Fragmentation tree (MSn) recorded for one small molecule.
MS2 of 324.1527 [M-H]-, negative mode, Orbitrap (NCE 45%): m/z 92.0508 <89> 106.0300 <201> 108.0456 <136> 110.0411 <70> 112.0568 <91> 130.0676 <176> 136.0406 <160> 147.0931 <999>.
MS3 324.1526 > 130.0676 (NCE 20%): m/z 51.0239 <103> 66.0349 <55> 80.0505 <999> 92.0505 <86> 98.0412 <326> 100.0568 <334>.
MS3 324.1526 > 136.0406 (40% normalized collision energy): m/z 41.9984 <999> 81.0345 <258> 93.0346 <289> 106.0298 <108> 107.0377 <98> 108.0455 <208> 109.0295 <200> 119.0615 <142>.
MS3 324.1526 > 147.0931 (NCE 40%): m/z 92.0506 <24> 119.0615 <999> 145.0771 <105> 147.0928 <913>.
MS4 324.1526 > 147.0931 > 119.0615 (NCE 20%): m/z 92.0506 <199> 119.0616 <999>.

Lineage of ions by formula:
C16H20F2N3O2- -(C10H11FN2O)-> C6H9FNO-
C16H20F2N3O2- -(C9H14F2N2)-> C7H6NO2-
C16H20F2N3O2- -(C7H9F2NO2)-> C9H11N2- -(C2H4)-> C7H7N2-
Question: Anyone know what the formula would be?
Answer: C16H21F2N3O2
Question: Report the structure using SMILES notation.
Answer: O=C(Nc1cnc2c(c1)CCCC2)N1CCC(F)(F)C(CO)C1
